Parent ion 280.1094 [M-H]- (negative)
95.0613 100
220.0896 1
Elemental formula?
C16H15N3O2
Top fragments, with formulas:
95.0613 C5H7N2-
Q: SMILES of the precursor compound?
Cc1cc(C)n(Cc2cc(C(=O)O)c3ccccc3n2)n1
Title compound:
2-[(3,5-dimethyl-1H-pyrazol-1-yl)methyl]quinoline-4-carboxylic acid
MS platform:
Bruker timsTOF Pro 2
Which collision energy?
60 eV
Collision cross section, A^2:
249.6
